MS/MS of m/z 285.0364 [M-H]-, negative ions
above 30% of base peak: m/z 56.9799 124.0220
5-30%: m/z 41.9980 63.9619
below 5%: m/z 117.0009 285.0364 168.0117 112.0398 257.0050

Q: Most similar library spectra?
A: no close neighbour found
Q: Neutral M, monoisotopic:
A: 286.0446
Q: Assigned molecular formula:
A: C11H14N2O3S2
Q: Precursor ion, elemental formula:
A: C11H13N2O3S2-
Q: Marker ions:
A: 41.9980 = cyanate
Q: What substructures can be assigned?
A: amide, sulfonamide, thiazole
Q: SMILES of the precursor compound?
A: C1CC1c1ncc(C(=O)NS(=O)(=O)C2CCC2)s1
Q: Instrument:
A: Orbitrap ID-X
Q: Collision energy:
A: 45% (normalized)
